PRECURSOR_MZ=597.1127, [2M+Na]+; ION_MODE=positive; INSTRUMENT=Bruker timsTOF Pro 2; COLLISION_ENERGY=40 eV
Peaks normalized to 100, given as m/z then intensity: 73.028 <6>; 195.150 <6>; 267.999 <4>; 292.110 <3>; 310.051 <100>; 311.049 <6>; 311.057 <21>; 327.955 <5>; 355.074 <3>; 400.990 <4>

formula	C15H13NO3S
smiles	c1cccc2c1CCN(C(=O)c1ccc(C(=O)O)s1)C2
